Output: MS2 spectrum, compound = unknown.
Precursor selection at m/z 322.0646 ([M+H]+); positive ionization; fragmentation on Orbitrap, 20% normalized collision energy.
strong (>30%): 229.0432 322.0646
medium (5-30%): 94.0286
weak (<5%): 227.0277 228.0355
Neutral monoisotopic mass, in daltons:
321.0572
Precursor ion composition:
C17H12N3O2S+
Which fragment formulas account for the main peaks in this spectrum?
229.0432 C12H9N2OS+; 228.0355 C12H8N2OS+; 94.0286 C5H4NO+
Which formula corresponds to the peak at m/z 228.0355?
C12H8N2OS+
What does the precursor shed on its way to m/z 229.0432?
C5H3NO
Candidate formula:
C17H11N3O2S
RDBE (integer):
14
Predicted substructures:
benzene ring; furan; thiophene; pyrimidine
Structure, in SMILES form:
O=c1c2cc(-c3ccccc3)sc2ncn1N=Cc1ccco1
